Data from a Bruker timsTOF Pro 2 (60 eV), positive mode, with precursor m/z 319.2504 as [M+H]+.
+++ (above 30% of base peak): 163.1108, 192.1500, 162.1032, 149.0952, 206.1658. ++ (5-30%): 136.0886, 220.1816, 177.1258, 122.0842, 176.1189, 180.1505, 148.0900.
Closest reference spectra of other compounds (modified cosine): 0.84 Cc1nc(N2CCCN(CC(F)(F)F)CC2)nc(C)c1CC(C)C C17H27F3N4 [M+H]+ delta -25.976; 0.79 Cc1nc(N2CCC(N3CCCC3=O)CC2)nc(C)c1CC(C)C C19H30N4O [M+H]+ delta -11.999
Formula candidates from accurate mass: C16H35N2O2P (-1.5 ppm), C17H35ClN2O (-2.1 ppm), C18H30N4O (+3.7 ppm), C18H38S2 (+5.1 ppm), C17H34O5 (+7.9 ppm); 8 CHNOPSFCl formulas within 10 ppm
Identify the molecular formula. C18H30N4O
Label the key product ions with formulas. 220.1816 C13H22N3+; 206.1658 C12H20N3+; 192.1500 C11H18N3+; 180.1505 C10H18N3+; 176.1189 C10H14N3+; 162.1032 C9H12N3+; 136.0886 C7H10N3+; 122.0842 C7H10N2+
Please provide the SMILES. CCC(=O)N1CCCN(c2nc(C)c(CC(C)C)c(C)n2)CC1
